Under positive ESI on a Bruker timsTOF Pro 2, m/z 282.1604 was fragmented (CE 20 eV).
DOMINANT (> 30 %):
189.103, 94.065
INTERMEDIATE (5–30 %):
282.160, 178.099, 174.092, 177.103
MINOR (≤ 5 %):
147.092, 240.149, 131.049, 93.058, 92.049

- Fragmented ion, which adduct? [M+H]+
- What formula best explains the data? C17H19N3O
- Groups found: lactam; tertiary amine; benzene ring; pyridine
- 2D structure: c1ncccc1CN1CCNC(=O)CC1c1ccccc1
